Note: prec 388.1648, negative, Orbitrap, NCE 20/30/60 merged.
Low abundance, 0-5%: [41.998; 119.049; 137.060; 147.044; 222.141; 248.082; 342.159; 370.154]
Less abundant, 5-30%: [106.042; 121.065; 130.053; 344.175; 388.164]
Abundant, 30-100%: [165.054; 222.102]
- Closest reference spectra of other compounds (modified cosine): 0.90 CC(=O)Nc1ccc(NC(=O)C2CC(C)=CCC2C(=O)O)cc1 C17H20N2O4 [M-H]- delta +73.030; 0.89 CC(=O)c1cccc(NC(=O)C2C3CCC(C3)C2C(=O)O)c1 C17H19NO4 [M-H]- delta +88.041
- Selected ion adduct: [M-H]-
- Formulas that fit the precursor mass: C10H28ClN9O3S (-0.9 ppm), C13H29FN3O7P (-1.6 ppm), C19H27F3NO2P (-2.8 ppm), C23H23N3O3 (-4.8 ppm); 46 CHNOPSFCl formulas within 5 ppm
- Empirical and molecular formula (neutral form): C23H23N3O3
- Any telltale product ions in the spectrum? 41.998 = cyanate
- Suggested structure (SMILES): CC1=CCC(C(=O)O)C(C(=O)Nc2ccc(-c3cn4cccc(C)c4n3)cc2)C1
